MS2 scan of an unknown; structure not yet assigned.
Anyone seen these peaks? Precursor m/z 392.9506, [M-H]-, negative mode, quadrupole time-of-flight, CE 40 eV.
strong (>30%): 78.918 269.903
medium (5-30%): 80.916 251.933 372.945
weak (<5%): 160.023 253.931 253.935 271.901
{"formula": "C16H9BrF2N2OS", "smiles": "O=C(Nc1c(F)cc(Br)cc1F)c1cnc(-c2ccccc2)s1"}
